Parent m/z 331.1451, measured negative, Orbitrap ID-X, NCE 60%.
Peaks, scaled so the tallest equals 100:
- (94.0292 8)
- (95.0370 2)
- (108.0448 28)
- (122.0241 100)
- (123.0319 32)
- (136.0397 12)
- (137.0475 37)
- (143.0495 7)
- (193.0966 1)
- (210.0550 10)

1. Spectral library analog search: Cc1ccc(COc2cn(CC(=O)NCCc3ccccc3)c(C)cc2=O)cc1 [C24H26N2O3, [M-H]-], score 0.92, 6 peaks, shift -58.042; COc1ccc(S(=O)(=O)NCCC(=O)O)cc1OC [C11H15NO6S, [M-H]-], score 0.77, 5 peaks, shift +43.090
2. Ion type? [M-H]-
3. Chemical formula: C18H21FN2O3
4. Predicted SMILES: Cc1cc(=O)c(OCc2ccccc2F)cn1CC(=O)NC(C)C
